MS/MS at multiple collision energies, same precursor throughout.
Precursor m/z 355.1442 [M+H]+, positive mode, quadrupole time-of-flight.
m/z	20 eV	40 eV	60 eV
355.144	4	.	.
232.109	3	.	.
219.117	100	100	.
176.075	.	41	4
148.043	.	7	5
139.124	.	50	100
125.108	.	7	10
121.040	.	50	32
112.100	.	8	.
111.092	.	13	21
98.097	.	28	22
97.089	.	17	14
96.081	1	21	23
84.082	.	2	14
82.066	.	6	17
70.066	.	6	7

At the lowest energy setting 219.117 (C9H19N2O2S+) is the base peak; at the highest, 139.124 (C8H15N2+) is.
Molecular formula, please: C15H22N4O4S. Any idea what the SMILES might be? c1(-c2ccco2)noc(CN2CCC(N(CC)S(C)(=O)=O)CC2)n1.
